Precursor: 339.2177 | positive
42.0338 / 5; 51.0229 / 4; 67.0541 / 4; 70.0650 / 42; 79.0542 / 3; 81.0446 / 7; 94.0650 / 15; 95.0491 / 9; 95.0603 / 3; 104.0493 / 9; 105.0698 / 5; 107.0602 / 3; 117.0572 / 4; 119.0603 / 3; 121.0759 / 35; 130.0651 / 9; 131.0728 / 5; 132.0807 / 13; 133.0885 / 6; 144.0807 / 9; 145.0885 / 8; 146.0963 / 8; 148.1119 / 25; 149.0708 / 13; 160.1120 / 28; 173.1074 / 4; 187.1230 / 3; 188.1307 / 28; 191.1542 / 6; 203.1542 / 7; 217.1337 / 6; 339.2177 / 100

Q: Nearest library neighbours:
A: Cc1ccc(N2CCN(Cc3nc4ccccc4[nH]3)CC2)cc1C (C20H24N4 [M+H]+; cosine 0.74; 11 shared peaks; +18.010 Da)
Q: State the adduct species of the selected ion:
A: [M+H]+
Q: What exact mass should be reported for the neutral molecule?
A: 338.2107
Q: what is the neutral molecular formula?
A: C20H26N4O
Q: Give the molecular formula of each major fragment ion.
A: 188.1307 C12H16N2+; 121.0759 C7H9N2+; 70.0650 C4H8N+
Q: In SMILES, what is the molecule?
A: Cc1cccc(N2CCN(C(=O)C3CCc4cncn4C3)CC2)c1C
Q: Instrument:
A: Orbitrap ID-X, MSn scans merged into one pseudo-MS2
Q: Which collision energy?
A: merged NCE 20/40/45/60
